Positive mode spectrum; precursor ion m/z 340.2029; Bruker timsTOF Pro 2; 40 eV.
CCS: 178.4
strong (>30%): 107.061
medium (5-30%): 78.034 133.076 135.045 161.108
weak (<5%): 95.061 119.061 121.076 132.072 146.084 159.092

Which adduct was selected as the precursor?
[M+H]+
Best-fit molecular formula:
C20H25N3O2
Give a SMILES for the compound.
C1CN(c2ccccn2)CCC1N(C)C(=O)COc1ccc(C)cc1
